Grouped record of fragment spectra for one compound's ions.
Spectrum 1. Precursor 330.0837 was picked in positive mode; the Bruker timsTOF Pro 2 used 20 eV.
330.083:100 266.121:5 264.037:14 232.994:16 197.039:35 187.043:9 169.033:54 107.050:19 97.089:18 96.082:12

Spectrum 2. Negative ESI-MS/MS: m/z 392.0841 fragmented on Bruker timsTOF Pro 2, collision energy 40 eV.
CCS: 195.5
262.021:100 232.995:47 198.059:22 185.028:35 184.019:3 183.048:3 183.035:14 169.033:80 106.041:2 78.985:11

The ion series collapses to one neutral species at 347.0870 from 330.0837 as [M+H-H2O]+; 347.0859 from 392.0841 as [M+HCOO]-.
Q: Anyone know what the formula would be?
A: C14H21NO5S2
Q: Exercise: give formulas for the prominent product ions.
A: from the [M+HCOO]- precursor, 262.021 C9H12NO4S2-, 232.995 C8H9O4S2-, 198.059 C9H12NO2S-, 169.033 C8H9O2S-, 78.985 CH3O2S-
Q: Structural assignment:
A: CS(=O)(=O)c1ccc(C)c(S(=O)(=O)N(C)CC2(O)CCC2)c1
Q: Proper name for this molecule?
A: N-[(1-hydroxycyclobutyl)methyl]-5-methanesulfonyl-N,2-dimethylbenzene-1-sulfonamide
